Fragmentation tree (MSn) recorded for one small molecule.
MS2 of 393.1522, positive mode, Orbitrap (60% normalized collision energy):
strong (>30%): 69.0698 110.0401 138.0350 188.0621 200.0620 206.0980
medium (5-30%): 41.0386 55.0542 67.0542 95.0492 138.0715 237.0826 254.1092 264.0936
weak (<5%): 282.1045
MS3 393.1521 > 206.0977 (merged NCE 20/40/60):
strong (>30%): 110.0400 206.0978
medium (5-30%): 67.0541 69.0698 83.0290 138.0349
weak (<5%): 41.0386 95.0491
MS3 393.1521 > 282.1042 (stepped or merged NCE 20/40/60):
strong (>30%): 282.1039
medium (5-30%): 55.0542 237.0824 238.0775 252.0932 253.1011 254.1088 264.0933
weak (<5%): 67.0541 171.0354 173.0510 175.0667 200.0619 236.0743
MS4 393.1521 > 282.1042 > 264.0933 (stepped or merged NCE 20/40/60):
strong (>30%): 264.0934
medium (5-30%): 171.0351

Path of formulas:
C22H19F2N4O+ -(C10H6FN3)-> C12H13FNO+
C22H19F2N4O+ -(C6H6FN)-> C16H13FN3O+ -(H2O)-> C16H11FN3+
Adduct: [M+H]+
Formula: C22H18F2N4O
Smiles: N#Cc1cnc2ccc(F)cc2c1N1CCC(C(=O)Nc2ccc(F)cc2)CC1
